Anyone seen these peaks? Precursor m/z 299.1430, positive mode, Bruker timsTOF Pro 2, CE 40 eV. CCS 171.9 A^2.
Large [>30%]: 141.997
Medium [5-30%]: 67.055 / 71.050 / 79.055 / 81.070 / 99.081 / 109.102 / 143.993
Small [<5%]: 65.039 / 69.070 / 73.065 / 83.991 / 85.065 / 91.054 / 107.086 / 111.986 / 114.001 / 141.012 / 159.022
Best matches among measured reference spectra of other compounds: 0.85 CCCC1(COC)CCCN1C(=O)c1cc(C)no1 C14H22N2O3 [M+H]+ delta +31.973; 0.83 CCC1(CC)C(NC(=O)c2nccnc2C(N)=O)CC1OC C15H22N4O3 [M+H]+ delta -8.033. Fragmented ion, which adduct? [M+H]+. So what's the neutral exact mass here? 298.1351. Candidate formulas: C14H22N2O3S (+2.0 ppm), C9H23ClN6OS (+4.9 ppm), C13H25Cl2FN2 (-7.2 ppm); 30 CHNOPSFCl formulas within 10 ppm. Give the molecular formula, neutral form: C14H22N2O3S. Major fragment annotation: 141.997 C5H4NO2S+, 109.102 C8H13+, 67.055 C5H7+. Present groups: amide; alcohol; methoxy; thiazole. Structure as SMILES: C(=O)(NC1CC(OC)C1(CC)CC)c1csc(CO)n1.
